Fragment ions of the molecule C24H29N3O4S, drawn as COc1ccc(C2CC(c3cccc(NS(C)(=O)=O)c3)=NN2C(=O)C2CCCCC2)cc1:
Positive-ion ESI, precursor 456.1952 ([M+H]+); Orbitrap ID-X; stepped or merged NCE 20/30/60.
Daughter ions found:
# dominant (> 30 %)
159.079 / 238.064 [C10H12N3O2S+]
# intermediate (5–30 %)
55.054 [C4H7+] / 83.085 [C6H11+] / 158.071 / 346.122 [C17H20N3O3S+]
# minor (≤ 5 %)
131.060 [C8H7N2+] / 132.068 [C8H8N2+] / 456.195 [C24H30N3O4S+]
